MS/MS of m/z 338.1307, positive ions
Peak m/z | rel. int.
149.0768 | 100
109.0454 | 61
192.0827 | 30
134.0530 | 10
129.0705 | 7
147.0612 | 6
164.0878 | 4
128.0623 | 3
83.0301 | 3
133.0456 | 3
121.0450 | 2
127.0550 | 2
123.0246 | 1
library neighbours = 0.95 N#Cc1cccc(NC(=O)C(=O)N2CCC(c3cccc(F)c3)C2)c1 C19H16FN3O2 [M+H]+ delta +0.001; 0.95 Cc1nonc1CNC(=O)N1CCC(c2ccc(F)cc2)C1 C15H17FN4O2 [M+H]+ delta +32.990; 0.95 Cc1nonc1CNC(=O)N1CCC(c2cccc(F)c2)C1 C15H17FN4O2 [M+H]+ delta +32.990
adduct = [M+H]+
formula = C19H16FN3O2
fragments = 192.0827 C11H11FNO+, 149.0768 C10H10F+, 147.0612 C10H8F+, 134.0530 C9H7F+, 109.0454 C7H6F+
smiles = N#Cc1ccc(NC(=O)C(=O)N2CCC(c3cccc(F)c3)C2)cc1
instrument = Bruker timsTOF Pro 2
collision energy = 20/40/60 eV combined
ccs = 187.6
